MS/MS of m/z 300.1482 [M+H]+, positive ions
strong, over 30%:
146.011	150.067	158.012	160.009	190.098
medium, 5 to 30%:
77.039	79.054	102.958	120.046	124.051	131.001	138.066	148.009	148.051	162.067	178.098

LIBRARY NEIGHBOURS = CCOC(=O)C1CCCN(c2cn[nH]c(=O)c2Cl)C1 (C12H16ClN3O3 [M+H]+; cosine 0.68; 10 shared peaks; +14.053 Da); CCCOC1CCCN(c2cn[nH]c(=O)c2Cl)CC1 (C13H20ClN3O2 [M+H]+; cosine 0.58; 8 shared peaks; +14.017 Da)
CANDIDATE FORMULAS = C7H22ClN9S (+0.6 ppm), C14H22ClN3O2 (+2.9 ppm), C10H20F3N5S (+5.9 ppm); 26 CHNOPSFCl formulas within 10 ppm
FORMULA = C14H22ClN3O2
SMILES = CC(C)(C)n1ncc(N2CCCC(CO)C2)c(Cl)c1=O
INSTRUMENT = Bruker timsTOF Pro 2
COLLISION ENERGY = 60 eV
CCS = 168.7
